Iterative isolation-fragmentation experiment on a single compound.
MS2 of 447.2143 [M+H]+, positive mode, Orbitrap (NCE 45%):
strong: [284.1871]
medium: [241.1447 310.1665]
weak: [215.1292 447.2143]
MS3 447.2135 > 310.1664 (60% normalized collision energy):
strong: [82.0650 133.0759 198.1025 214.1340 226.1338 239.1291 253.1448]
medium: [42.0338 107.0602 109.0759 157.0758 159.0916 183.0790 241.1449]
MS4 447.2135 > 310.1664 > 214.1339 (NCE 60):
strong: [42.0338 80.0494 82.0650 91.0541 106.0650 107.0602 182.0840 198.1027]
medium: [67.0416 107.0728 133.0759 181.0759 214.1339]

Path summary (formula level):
C24H27N6O3+ -(C7H7NO2)-> C17H20N5O+
Formula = C24H26N6O3
Smiles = Cc1ccc(Nc2nc(C)cc(N3CCN(C(=O)Nc4ccc5c(c4)OCO5)CC3)n2)cc1
Name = N-(2H-1,3-BENZODIOXOL-5-YL)-4-{6-METHYL-2-[(4-METHYLPHENYL)AMINO]PYRIMIDIN-4-YL}PIPERAZINE-1-CARBOXAMIDE
